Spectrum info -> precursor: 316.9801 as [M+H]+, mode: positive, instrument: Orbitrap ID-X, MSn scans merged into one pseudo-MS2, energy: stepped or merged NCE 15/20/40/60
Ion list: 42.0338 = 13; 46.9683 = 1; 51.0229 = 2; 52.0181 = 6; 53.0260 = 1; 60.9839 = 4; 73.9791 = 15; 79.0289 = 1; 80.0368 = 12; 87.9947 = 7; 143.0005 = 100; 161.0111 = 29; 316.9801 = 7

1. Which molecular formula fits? C10H10BrClN4O
2. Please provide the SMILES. O=C(c1nn(C)cc1Cl)n1nc(C)c(Br)c1C
